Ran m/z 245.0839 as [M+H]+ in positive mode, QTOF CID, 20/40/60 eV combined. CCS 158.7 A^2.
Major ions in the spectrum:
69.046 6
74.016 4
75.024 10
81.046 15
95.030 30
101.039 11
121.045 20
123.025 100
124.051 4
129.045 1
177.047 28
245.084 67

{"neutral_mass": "244.0760", "precursor_ion": "C12H10FN4O+", "fragments": "177.047 C9H6FN2O+; 95.030 C6H4F+; 69.046 C3H5N2+", "formula": "C12H9FN4O", "rdbe": "10", "groups": "benzene ring, imidazole, aryl fluoride", "smiles": "Fc1ccccc1-c1nnc(Cn2ccnc2)o1"}
